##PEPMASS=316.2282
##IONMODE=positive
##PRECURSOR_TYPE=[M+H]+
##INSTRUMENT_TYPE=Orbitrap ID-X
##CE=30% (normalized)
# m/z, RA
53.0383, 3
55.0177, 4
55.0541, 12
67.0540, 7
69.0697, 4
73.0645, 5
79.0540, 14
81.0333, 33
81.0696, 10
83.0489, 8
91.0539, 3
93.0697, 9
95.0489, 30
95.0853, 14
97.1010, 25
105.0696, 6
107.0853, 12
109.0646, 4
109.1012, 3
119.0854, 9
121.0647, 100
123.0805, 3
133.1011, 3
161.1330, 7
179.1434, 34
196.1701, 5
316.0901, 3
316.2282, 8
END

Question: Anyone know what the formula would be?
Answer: C20H29NO2
Question: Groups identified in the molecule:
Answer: amide, phenol, benzene ring
Question: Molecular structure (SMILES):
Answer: CCCCCCCC=CC=CC(=O)NCCc1ccc(O)cc1
Question: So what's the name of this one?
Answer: (2E,4E)-N-[2-(4-hydroxyphenyl)ethyl]dodeca-2,4-dienamide
